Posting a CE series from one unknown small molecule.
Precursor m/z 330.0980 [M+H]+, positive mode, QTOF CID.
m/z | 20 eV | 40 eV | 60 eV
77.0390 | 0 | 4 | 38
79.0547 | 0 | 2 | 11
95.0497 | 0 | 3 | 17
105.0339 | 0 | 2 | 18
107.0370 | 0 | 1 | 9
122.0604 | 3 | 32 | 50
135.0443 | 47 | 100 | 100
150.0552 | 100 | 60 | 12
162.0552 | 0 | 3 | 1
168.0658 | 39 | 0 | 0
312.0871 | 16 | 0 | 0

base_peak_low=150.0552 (C8H8NO2+); base_peak_high=135.0443 (C8H7O2+)
fragments: 312.0871 C17H14NO5+; 168.0658 C8H10NO3+; 150.0552 C8H8NO2+; 135.0443 C8H7O2+; 122.0604 C7H8NO+; 105.0339 C7H5O+; 95.0497 C6H7O+; 79.0547 C6H7+
formula: C17H15NO6
smiles: COc1ccc(NC(=O)Cc2ccc3c(c2)OCO3)c(C(=O)O)c1
name: 2-[2-(1,3-dioxaindan-5-yl)acetamido]-5-methoxybenzoic acid
